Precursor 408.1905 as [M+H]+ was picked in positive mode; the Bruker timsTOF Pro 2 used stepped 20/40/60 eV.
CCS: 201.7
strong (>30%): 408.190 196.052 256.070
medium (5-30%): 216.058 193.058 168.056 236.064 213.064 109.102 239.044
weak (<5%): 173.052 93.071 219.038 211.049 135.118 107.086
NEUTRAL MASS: 407.1821
PRECURSOR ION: C21H25F3N3O2+
FRAGMENTS: 256.070 C11H9F3N3O+, 213.064 C10H8F3N2+, 109.102 C8H13+
FORMULA: C21H24F3N3O2
RDBE: 10
GROUPS: amide, benzene ring, pyrazole, trifluoromethyl
SMILES: O=C(NC1CCC2(CCOCC2)CC1)c1cccc(-n2nccc2C(F)(F)F)c1
